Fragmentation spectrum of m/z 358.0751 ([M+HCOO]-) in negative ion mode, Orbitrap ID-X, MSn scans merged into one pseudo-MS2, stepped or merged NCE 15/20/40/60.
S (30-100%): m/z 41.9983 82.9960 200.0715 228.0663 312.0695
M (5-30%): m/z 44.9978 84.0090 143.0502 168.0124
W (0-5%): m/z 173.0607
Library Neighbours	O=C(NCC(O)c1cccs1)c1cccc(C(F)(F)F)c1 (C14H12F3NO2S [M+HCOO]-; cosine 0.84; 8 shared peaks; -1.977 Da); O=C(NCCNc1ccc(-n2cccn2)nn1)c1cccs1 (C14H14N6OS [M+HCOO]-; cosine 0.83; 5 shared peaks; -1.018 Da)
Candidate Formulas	C17H15NO3S (-1.2 ppm), C12H22Cl2NO2P (+1.2 ppm), C18H8FN5 (+1.7 ppm), C15H9F2N5O (-2.0 ppm); 26 CHNOPSFCl formulas within 5 ppm
Formula	C17H15NO3S
Fragments	312.0695 C17H14NO3S-; 228.0663 C13H10NO3-; 200.0715 C12H10NO2-; 82.9960 C4H3S-; 41.9983 CNO-
Smiles	O=C(NCC(O)c1ccc(-c2ccco2)cc1)c1cccs1
Name	N-{2-[4-(furan-2-yl)phenyl]-2-hydroxyethyl}thiophene-2-carboxamide
